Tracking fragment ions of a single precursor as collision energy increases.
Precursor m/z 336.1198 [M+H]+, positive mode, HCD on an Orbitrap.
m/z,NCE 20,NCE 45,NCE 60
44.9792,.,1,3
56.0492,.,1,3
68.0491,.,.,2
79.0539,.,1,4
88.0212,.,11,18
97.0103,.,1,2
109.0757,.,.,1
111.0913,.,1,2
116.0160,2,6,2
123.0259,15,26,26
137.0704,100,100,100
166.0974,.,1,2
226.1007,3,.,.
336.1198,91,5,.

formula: C16H21N3OS2
smiles: Cc1nn(C)c(C)c1C(=O)N1CCSC(c2cccs2)CC1
